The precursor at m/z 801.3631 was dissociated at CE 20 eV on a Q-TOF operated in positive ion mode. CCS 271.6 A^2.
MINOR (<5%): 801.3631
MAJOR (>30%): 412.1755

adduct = [2M+Na]+
formula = C19H24FN5O3
precursor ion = C38H48F2N10NaO6+
fragments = 412.1755 C19H24FN5NaO3+
